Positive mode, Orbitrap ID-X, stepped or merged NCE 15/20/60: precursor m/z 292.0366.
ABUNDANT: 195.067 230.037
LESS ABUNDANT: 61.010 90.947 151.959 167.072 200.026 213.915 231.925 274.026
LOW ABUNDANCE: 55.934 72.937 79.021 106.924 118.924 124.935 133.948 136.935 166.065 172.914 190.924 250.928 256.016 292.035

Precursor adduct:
[M+H]+
Neutral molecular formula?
C14H10ClNO4
What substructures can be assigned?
carboxylic acid, aniline nitrogen, benzene ring, aryl chloride
Enter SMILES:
O=C(O)c1ccccc1Nc1cc(Cl)ccc1C(=O)O
Compound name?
Lobenzarit
